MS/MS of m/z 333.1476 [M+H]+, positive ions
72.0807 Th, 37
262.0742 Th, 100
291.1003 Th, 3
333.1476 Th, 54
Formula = C17H21ClN4O
Neutral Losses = C3H6 (propene) to 291.1003
Smiles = CC1CN(C(=O)Nc2cnn(-c3ccccc3Cl)c2C(C)C)C1
Instrument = Orbitrap ID-X
Collision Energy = NCE 20%
